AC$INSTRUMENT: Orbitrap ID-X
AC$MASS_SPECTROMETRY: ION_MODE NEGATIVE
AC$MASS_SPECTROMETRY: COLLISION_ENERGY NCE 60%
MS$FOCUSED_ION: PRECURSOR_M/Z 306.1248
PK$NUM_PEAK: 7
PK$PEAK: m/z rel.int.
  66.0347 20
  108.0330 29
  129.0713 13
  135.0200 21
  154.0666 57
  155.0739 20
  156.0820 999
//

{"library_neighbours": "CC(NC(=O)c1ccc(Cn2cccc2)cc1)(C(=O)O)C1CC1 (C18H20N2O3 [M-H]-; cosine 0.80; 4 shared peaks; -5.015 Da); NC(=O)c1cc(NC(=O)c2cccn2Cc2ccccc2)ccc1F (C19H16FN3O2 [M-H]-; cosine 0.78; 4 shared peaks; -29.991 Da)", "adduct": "[M-H]-", "formula": "C18H17N3O2", "fragments": "156.0820 C11H10N-; 154.0666 C11H8N-", "groups": "amide; methoxy; benzene ring; pyridine", "smiles": "COc1ccc(NC(=O)C(c2ccccc2)n2cccc2)cn1"}
